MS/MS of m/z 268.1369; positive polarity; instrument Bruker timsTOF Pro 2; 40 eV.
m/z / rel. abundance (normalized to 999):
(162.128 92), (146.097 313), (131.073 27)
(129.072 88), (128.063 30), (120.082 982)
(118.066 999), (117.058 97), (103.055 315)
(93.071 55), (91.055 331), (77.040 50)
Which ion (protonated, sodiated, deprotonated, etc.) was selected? [M+H-NH3]+. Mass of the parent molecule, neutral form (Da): 284.1558. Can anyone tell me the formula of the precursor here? C14H22NO2S+. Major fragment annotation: 162.128 C11H16N+, 146.097 C10H12N+, 129.072 C10H9+, 120.082 C8H10N+, 118.066 C8H8N+, 117.058 C8H7N+, 103.055 C8H7+, 91.055 C7H7+. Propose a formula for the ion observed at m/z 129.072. C10H9+. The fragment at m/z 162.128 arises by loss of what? C3H6O2S. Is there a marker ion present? 91.055 = benzyl/tropylium, 77.040 = phenyl. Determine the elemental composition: C14H24N2O2S. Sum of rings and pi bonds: 4. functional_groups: primary amine; sulfonamide; benzene ring. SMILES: CCCS(=O)(=O)NCC(N)c1ccc(C(C)C)cc1.
